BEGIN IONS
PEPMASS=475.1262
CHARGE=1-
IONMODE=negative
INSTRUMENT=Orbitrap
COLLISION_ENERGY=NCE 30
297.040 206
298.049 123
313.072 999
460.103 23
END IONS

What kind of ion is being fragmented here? [M-H]-
Which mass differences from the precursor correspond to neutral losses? C6H10O5 (an anhydrohexose) to 313.072
Formula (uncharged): C23H24O11
Which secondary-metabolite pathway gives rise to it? Shikimates and Phenylpropanoids / Flavonoids / Flavones
Identify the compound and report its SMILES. COc1ccc(-c2cc(=O)c3c(O)c(OC)c(OC4OC(CO)C(O)C(O)C4O)cc3o2)cc1
What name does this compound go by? linaroside
